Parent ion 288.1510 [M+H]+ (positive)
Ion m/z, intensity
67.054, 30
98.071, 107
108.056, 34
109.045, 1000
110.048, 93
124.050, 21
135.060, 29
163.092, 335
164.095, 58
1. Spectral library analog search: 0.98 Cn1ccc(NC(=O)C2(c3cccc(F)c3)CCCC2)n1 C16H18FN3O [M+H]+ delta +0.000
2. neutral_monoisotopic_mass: 287.1434
3. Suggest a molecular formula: C16H18FN3O
4. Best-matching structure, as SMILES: C(=O)(Nc1ccn(C)n1)C1(c2ccccc2F)CCCC1
5. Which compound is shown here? 1-(2-fluorophenyl)-N-(1-methyl-1H-pyrazol-3-yl)cyclopentane-1-carboxamide
6. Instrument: Bruker timsTOF Pro 2
7. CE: 40 eV
8. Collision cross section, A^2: 166.3
